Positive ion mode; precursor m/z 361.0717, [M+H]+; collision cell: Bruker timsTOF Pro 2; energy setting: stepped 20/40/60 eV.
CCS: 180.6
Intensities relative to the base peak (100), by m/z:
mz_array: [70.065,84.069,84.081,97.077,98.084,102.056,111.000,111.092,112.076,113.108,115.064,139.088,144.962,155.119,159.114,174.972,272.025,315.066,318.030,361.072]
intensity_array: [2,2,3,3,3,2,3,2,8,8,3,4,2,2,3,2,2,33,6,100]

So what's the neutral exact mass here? 360.0644
Ion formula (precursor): C15H19Cl2N2O4+
What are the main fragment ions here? 318.030 C13H14Cl2NO4+, 315.066 C14H17Cl2N2O2+, 139.088 C7H11N2O+, 113.108 C6H13N2+, 112.076 C6H10NO+
Give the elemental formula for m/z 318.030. C13H14Cl2NO4+
What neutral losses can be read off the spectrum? CH2O2 (formic acid (or H2O + CO)) to 315.066
Best-fit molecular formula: C15H18Cl2N2O4
In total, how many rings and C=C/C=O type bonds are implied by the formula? 7
Substructure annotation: carboxylic acid; amide; tertiary amine; benzene ring; piperazine; aryl chloride
Compound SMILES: O=C(COc1ccc(Cl)cc1Cl)N1CCN(C(C)C(=O)O)CC1
